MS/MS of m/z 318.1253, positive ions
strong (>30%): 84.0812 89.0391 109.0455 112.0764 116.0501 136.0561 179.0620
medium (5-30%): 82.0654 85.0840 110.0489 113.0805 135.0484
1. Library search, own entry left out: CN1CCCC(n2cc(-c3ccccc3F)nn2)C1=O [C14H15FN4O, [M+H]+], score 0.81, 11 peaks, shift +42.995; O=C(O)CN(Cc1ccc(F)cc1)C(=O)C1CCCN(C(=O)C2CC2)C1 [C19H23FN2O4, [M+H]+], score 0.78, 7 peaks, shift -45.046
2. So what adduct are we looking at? [M+H]+
3. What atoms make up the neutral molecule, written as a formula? C16H16FN3O3
4. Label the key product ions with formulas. 112.0764 C6H10NO+, 109.0455 C7H6F+, 84.0812 C5H10N+
5. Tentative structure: CN1C(=O)CCCC1C(=O)Nc1nc(-c2ccccc2F)co1
6. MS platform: Bruker timsTOF Pro 2
7. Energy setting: 60 eV
8. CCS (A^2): 176.0
